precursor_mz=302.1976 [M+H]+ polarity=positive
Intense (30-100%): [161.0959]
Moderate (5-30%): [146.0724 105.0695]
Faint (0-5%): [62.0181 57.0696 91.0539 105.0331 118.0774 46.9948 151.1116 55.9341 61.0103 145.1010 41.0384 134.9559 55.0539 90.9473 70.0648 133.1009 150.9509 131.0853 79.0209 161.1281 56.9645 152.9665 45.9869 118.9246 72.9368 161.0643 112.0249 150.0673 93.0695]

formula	C16H23N5O
fragments	161.0959 C11H13O+, 57.0696 C4H9+
smiles	CCCCn1nnc(NC(=O)c2ccc(C(C)(C)C)cc2)n1
instrument	Orbitrap ID-X
collision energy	NCE 60%
